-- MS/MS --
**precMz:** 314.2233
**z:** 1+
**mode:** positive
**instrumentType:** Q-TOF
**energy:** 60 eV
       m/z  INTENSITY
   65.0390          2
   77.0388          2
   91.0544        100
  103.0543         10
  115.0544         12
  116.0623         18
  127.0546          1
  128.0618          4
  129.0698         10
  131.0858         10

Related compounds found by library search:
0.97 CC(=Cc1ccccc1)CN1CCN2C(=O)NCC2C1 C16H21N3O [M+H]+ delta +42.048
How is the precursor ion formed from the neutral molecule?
[M+H]+
Calc. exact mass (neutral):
313.2154
Elemental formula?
C19H27N3O
Ion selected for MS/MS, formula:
C19H28N3O+
Characteristic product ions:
91.0544 = benzyl/tropylium; 77.0388 = phenyl
Detected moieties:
amide; secondary amine; tertiary amine; benzene ring; piperazine; pyrrolidine
Canonical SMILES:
O=C(N1CCN(C2CCNC2)CC1)C1(Cc2ccccc2)CC1
